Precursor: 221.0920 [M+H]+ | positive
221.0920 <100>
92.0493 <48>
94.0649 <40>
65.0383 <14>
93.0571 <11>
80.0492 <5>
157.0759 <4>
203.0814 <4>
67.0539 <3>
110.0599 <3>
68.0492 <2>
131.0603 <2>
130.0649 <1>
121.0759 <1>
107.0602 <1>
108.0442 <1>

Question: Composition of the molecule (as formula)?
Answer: C11H12N2O3
Question: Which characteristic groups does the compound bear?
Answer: carboxylic acid; lactam; pyridine
Question: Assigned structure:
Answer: n1cccc(CN2CC(C(=O)O)CC2=O)c1
Question: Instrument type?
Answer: Orbitrap ID-X
Question: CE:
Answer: merged NCE 20/45/60
